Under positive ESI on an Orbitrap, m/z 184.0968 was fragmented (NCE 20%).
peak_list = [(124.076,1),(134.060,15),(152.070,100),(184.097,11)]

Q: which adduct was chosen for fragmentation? [M+H]+
Molecular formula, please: C9H13NO3
Calculated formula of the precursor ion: C9H14NO3+
Which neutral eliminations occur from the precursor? CH4O (methanol) to 152.070
Which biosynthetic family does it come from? Alkaloids / Nicotinic acid alkaloids
Which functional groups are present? alcohol; methoxy; pyridine
SMILES: COCc1c(CO)cnc(C)c1O
Which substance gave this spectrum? Ginkgotoxin
Typical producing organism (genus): Ginkgo
